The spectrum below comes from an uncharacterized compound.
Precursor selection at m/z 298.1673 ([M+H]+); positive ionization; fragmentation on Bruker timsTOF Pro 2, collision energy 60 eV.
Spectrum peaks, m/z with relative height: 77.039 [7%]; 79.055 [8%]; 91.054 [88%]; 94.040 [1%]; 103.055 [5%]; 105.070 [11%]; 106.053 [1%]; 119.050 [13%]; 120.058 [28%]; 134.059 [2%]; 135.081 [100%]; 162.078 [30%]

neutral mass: 297.1590
precursor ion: C16H20N5O+
fragments: 162.078 C7H8N5+; 135.081 C9H11O+; 91.054 C7H7+
diagnostic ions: 91.054 = benzyl/tropylium; 77.039 = phenyl
formula: C16H19N5O
rdbe: 10
groups: methoxy; aniline nitrogen; benzene ring
name: N-[(4-methoxy-3-methylphenyl)methyl]-N,2-dimethyl-[1,2,4]triazolo[1,5-b]pyridazin-6-amine
smiles: COc1ccc(CN(C)c2ccc3nc(C)nn3n2)cc1C
